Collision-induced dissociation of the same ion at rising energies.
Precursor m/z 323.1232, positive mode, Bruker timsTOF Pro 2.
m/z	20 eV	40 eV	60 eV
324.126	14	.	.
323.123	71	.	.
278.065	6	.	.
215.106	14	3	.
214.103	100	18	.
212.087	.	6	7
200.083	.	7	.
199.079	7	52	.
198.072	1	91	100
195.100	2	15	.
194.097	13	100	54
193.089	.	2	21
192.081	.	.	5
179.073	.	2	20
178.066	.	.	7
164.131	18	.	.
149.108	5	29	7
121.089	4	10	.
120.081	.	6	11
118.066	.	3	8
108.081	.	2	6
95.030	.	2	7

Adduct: [M+H]+
Fragments: 164.131 C10H16N2+; 149.108 C9H13N2+; 121.089 C8H11N+; 120.081 C8H10N+
Formula: C16H19FN2O2S
Smiles: Cc1ccc(NS(=O)(=O)c2ccccc2F)c(CN(C)C)c1
